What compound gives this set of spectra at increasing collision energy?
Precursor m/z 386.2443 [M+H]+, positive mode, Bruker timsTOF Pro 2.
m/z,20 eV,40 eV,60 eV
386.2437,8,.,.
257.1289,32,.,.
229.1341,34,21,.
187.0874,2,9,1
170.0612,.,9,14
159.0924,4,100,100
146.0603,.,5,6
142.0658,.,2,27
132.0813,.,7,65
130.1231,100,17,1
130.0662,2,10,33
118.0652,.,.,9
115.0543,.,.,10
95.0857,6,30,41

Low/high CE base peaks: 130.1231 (C7H16NO+) / 159.0924 (C10H11N2+).
1. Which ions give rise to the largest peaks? 257.1289 C15H17N2O2+, 229.1341 C14H17N2O+, 170.0612 C11H8NO+, 159.0924 C10H11N2+, 142.0658 C10H8N+, 132.0813 C9H10N+, 130.1231 C7H16NO+, 130.0662 C9H8N+
2. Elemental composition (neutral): C22H31N3O3
3. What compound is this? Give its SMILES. CC(C)C(=O)NC(Cc1c[nH]c2ccccc12)C(=O)NC1CCCC1CCO
